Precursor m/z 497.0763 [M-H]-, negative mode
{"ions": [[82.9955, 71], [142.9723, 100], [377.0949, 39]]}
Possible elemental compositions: C25H23ClN2O3S2 (-0.6 ppm), C14H23Cl2F3N6O4S (+1.0 ppm), C19H25Cl2F5O3S (+2.8 ppm), C24H19ClF4O5 (-4.3 ppm); 283 CHNOPSFCl formulas within 5 ppm. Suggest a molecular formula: C25H23ClN2O3S2. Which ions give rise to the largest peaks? 142.9723 C6H4ClS-; 82.9955 C4H3S-. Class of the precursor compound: Organoheterocyclic compounds > Oxazinanes > Morpholines. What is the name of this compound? GNE-140. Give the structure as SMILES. O=C1NC(c2ccc(N3CCOCC3)cc2)(c2ccsc2)CC(O)=C1Sc1ccccc1Cl. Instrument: Orbitrap ID-X. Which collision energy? NCE 60.
